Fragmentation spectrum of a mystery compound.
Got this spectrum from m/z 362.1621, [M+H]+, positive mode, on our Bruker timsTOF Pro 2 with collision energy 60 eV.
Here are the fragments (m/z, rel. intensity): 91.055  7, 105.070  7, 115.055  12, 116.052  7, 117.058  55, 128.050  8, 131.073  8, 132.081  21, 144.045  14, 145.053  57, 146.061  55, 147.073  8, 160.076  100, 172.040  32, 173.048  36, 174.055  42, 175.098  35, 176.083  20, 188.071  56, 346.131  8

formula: C20H19N5O2
smiles: Cc1n[nH]c(-c2ccc(NC(=O)c3ccc4c(c3)C(C)(C)C(=O)N4)cc2)n1
